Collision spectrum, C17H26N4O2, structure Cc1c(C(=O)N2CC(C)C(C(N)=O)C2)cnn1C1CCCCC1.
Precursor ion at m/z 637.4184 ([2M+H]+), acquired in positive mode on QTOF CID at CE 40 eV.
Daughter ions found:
strong (>30%): 191.119 319.214
medium (5-30%): 237.138
weak (<5%): 165.138
Collision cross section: 258.3
